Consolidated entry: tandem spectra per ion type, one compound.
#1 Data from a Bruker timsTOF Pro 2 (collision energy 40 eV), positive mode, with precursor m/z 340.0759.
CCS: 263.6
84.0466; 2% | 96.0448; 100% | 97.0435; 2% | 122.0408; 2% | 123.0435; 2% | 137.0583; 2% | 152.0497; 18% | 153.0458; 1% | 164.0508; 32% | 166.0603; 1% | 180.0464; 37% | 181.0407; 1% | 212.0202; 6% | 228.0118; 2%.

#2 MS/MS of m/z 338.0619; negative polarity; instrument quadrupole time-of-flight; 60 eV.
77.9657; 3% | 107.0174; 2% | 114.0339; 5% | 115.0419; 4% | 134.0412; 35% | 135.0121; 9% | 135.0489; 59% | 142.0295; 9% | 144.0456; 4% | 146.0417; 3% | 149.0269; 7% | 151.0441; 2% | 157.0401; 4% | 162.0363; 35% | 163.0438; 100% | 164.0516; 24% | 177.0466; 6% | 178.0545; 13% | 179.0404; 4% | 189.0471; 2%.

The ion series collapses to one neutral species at 339.0686 from 340.0759 as [M+H]+, 339.0692 from 338.0619 as [M-H]-.
{"formula": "C14H14FN3O4S", "fragments": "from the [M-H]- precursor, 164.0516 C9H7FNO-; 162.0363 C9H5FNO-; 144.0456 C9H6NO-; 142.0295 C9H4NO-; 134.0412 C8H5FN-", "smiles": "Cc1cnc(CNS(=O)(=O)c2cc3c(cc2F)NC(=O)CC3)o1"}
